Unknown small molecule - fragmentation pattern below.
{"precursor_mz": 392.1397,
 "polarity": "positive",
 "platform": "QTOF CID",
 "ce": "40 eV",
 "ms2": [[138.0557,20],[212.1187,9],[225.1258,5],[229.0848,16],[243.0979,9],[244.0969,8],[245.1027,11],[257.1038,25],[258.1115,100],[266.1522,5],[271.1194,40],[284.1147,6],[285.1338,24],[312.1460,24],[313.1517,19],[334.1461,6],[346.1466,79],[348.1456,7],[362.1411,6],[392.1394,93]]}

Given [M+H]+, one obtains M = 392.1397 - 1.0073 = 391.1324 Da.
Only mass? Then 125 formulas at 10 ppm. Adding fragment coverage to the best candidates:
C16H19FN7O2P +0.6 ppm, 98%
C15H26N3O5PS -1.7 ppm, 94%
C15H15F2N9O2 +1.9 ppm, 94%
C11H20F3N5O7 +2.4 ppm, 94%
C17H21N5O4S +2.6 ppm, 100%
Highest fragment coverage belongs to C17H21N5O4S, which deviates by +2.6 ppm and has RDBE 10.
The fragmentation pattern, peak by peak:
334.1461 C16H22N4O2S+, loss of CNO2
312.1460 C16H18N5O2+, loss of CH4O2S
285.1338 C15H17N4O2+, loss of C2H5NO2S
284.1147 C14H14N5O2+, loss of C3H8O2S
271.1194 C14H15N4O2+, loss of C3H7NO2S
257.1038 C13H13N4O2+, loss of C4H9NO2S
245.1027 C12H13N4O2+, loss of C5H9NO2S
212.1187 C13H14N3+, loss of C4H8N2O4S
Here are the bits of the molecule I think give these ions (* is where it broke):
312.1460 *N1CCN(c2cc(CC)nc(-c3ccc([N+](=O)[O-])cc3)n2)CC1
284.1147 *c1cc(N2CCN(*)CC2)nc(-c2ccc([N+](=O)[O-])cc2)n1
245.1027 *N(*)c1cc(CC)nc(-c2ccc([N+](=O)[O-])cc2)n1
The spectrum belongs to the C17H21N5O4S compound CCc1cc(N2CCN(S(C)(=O)=O)CC2)nc(-c2ccc([N+](=O)[O-])cc2)n1.
